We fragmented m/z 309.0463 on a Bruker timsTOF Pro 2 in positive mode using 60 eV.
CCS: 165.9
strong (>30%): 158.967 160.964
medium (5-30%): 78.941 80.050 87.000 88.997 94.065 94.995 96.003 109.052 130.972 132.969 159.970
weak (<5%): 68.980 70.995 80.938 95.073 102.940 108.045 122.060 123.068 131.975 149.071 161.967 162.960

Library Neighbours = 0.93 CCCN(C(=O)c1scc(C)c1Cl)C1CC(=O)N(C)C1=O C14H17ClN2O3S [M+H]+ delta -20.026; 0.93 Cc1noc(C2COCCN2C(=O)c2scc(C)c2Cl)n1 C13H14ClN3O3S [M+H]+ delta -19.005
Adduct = [M+H]+
Neutral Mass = 308.0386
Formula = C14H13ClN2O2S
Smiles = Cc1cnc2c(c1)N(C(=O)c1scc(C)c1Cl)CCO2
